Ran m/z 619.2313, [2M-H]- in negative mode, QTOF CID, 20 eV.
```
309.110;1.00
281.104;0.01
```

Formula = C15H14N6O2
Fragments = 309.110 C15H13N6O2-
Groups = amide, benzene ring, pyridine
Smiles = Cc1ccc(NC(=O)c2cccnc2O)cc1-n1nnnc1C
Name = 2-hydroxy-N-[4-methyl-3-(5-methyl-1H-1,2,3,4-tetrazol-1-yl)phenyl]pyridine-3-carboxamide
